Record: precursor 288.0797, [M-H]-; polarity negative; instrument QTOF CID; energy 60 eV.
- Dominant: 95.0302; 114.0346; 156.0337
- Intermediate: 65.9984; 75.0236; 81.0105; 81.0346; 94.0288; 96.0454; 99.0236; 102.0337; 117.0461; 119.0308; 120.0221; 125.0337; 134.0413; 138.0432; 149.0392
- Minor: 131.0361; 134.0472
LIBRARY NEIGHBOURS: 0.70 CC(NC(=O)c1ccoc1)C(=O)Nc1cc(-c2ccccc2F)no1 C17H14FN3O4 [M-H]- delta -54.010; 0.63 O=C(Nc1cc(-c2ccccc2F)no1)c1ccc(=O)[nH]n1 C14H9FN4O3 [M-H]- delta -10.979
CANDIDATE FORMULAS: C16H16ClNO2 (+0.1 ppm), C14H12FN3O3 (+2.4 ppm), C8H21Cl2N5S (-8.6 ppm); 41 CHNOPSFCl formulas within 10 ppm
FORMULA: C14H12FN3O3
FRAGMENTS: 138.0432 C6H6N2O2-, 134.0413 C8H5FN-, 125.0337 C5H5N2O2-, 114.0346 C8H4N-, 95.0302 C6H4F-, 94.0288 C5H4NO-, 75.0236 C6H3-, 65.9984 C3NO-
SMILES: C1(C(=O)Nc2cc(-c3ccccc3F)no2)CCC(=O)N1
NAME: (2S)-N-[3-(2-fluorophenyl)-1,2-oxazol-5-yl]-5-oxopyrrolidine-2-carboxamide
